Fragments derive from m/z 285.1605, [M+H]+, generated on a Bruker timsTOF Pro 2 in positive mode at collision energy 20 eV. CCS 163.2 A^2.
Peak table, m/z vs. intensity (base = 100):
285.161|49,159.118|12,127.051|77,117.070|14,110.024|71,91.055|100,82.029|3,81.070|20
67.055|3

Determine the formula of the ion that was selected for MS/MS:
C17H21N2O2+
For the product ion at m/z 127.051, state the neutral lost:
C12H14
What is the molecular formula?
C17H20N2O2
Unsaturation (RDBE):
9
Structural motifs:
amide; benzene ring
Structure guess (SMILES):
O=C(Cc1ccon1)NCC1(Cc2ccccc2)CCC1
